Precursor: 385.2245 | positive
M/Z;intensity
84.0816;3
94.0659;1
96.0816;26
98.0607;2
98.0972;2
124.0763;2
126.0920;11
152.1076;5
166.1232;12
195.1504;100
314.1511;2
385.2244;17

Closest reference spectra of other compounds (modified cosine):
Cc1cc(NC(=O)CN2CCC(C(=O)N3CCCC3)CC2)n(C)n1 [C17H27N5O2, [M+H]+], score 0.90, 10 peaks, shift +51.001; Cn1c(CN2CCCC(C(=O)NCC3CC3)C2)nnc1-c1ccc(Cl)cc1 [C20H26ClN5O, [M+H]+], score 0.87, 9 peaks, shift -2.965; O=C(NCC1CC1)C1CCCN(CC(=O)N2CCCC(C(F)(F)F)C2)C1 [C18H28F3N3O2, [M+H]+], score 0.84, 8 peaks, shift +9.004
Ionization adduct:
[M+H]+
Possible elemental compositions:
C20H33ClN2O3 (-1.9 ppm), C21H28N4O3 (+2.8 ppm), C16H37ClN4S2 (+6.3 ppm), C18H34F2O4S (+6.9 ppm); 56 CHNOPSFCl formulas within 10 ppm
Which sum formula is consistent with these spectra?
C21H28N4O3
Precursor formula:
C21H29N4O3+
Which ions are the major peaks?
195.1504 C11H19N2O+; 166.1232 C10H16NO+; 152.1076 C9H14NO+; 126.0920 C7H12NO+; 96.0816 C6H10N+
Anything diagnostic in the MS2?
84.0816 = tetrahydropyridinium (piperidine type)
Name:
1-{[3-(3-methoxy-4-methylphenyl)-1,2,4-oxadiazol-5-yl]methyl}-4-(pyrrolidine-1-carbonyl)piperidine
Give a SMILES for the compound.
COc1cc(-c2noc(CN3CCC(C(=O)N4CCCC4)CC3)n2)ccc1C
Instrument:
Bruker timsTOF Pro 2
Which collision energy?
stepped 20/40/60 eV
Collision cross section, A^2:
205.7
